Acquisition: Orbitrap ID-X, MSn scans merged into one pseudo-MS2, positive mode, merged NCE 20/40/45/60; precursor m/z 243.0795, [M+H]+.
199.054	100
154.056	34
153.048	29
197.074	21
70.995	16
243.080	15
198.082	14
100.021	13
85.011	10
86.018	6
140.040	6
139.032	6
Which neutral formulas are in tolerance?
C9H16ClFO4 (+0.4 ppm), C10H14N2O3S (-1.2 ppm), C5H15ClN6OS (+2.3 ppm), C11H7FN6 (+2.5 ppm); 11 CHNOPSFCl formulas within 5 ppm
Composition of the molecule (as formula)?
C10H14N2O3S
Please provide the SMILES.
Cc1nc(N2CCOCC2)sc1CC(=O)O
